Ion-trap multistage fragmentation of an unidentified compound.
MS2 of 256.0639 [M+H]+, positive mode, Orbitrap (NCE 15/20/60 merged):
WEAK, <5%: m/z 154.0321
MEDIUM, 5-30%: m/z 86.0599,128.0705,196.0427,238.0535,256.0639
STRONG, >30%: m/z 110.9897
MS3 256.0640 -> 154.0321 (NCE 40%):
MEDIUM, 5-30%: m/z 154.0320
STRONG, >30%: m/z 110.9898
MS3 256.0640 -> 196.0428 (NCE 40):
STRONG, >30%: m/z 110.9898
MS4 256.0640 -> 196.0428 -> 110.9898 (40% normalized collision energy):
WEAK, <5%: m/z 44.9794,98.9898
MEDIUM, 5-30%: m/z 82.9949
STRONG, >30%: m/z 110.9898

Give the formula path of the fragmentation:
C11H14NO4S+ -(C4H6O3)-> C7H8NOS+
C11H14NO4S+ -(C2H4O2)-> C9H10NO2S+ -(C4H7NO)-> C5H3OS+
So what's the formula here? C11H13NO4S
Suggested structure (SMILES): O=C(O)CC1COCCN1C(=O)c1cccs1
